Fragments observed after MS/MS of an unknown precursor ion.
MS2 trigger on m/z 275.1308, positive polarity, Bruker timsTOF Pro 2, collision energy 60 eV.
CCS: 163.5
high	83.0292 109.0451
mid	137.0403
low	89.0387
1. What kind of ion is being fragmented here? [M+H]+
2. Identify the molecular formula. C14H15FN4O
3. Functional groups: amide, benzene ring, aryl fluoride
4. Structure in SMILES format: Cc1ccc(C(=O)Nc2nnc3n2CCCC3)cc1F
